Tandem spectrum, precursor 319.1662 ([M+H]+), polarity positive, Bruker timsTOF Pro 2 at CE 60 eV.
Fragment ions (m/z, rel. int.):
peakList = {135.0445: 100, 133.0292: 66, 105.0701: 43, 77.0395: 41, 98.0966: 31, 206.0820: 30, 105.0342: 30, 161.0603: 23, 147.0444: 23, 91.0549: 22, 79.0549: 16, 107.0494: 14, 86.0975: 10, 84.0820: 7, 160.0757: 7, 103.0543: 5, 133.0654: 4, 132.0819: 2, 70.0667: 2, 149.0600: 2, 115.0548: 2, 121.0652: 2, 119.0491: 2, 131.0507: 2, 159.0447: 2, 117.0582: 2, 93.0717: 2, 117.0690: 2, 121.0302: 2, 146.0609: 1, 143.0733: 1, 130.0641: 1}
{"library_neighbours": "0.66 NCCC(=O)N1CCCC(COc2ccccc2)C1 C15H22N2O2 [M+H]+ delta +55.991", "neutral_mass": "318.1580", "candidate_formulas": "C17H22N2O4 (+3.0 ppm), C15H24F2N2OS (+3.7 ppm), C12H20F2N6O2 (-8.4 ppm); 35 CHNOPSFCl formulas within 10 ppm", "formula": "C17H22N2O4", "fragments": "206.0820 C11H12NO3+; 161.0603 C10H9O2+; 135.0445 C8H7O2+; 133.0292 C8H5O2+; 105.0701 C8H9+; 105.0342 C7H5O+; 98.0966 C6H12N+; 77.0395 C6H5+", "diagnostic_ions": "105.0342 = benzoyl; 91.0549 = benzyl/tropylium; 77.0395 = phenyl", "groups": "carboxylic acid; amide; tertiary amine; benzene ring; piperidine", "smiles": "c1cc2c(c(C(=O)O)c1)OCCN(CC(=O)N1CCCCC1)C2"}
